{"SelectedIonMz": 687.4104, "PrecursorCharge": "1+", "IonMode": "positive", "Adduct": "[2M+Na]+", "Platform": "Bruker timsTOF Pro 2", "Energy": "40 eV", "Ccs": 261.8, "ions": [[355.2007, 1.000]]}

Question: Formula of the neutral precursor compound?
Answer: C19H28N2O3
